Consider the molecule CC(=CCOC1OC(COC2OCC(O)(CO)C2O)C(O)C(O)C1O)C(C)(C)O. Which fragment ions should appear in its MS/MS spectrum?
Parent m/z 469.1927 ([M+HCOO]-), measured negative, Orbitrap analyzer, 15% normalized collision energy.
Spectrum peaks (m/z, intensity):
mz <- c(101.0241, 149.0448, 423.1850, 469.1908)
intensity <- c(2, 8, 100, 4)
label <- c("C4H5O3-", "C5H9O5-", "C18H31O11-", NA)
